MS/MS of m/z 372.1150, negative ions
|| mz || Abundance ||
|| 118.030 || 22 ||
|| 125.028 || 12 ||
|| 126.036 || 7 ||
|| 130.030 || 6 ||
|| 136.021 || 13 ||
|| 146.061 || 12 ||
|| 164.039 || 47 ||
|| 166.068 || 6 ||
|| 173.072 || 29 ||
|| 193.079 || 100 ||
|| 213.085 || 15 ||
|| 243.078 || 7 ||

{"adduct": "[M-H]-", "formula": "C19H17F2N3O3", "fragments": "243.078 C13H11N2O3-, 213.085 C10H11F2N2O-, 193.079 C10H10FN2O-, 173.072 C10H9N2O-, 164.039 C8H5FN2O-, 130.030 C8H4NO-, 118.030 C7H4NO-", "smiles": "CCN(CC(=O)Nc1c(F)cccc1F)C(=O)Cc1noc2ccccc12", "instrument": "Bruker timsTOF Pro 2", "collision_energy": "40 eV", "ccs": "184.4"}
